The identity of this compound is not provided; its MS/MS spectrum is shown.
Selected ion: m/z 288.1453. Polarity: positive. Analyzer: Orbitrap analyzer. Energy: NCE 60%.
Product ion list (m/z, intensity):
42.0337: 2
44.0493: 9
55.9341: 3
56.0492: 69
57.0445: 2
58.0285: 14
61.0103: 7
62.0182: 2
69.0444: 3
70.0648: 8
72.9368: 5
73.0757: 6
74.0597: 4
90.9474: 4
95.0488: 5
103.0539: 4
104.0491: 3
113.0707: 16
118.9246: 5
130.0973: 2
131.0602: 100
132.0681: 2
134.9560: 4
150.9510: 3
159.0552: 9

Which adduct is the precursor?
[M+H]+
Candidate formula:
C14H17N5O2
Notes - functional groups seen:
amide, urea, benzene ring, pyrazole
Proposed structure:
CNC(=O)NC1CN(C(=O)Cc2ccc3cn[nH]c3c2)C1
